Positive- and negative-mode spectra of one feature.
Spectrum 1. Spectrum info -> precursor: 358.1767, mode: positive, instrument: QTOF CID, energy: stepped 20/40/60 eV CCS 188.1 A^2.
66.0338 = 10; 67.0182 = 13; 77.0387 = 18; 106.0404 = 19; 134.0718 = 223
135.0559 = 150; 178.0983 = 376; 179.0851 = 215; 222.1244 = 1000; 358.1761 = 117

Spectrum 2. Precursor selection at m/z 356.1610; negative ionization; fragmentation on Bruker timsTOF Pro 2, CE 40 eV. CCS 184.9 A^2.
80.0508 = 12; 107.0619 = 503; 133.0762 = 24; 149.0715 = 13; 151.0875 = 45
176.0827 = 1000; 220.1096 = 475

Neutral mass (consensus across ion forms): 357.1694 from 358.1767 as [M+H]+; 357.1683 from 356.1610 as [M-H]-
Question: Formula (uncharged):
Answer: C19H23N3O4
Question: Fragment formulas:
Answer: from the [M+H]+ precursor, 222.1244 C11H16N3O2+, 178.0983 C9H12N3O+, 135.0559 C7H7N2O+, 134.0718 C7H8N3+
Question: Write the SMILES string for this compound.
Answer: COc1ccc2c(c1)CN(C(=O)c1n[nH]c3c1CC(C)OC3C)CCO2
